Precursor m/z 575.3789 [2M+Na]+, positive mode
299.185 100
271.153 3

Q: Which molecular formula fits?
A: C15H24N4O
Q: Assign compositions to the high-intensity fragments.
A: 299.185 C15H24N4NaO+
Q: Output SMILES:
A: CC(C)CC1(C(=O)NCc2nncn2C2CC2)CCC1
Q: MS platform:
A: Bruker timsTOF Pro 2
Q: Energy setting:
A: 20/40/60 eV combined
Q: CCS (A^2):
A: 243.8
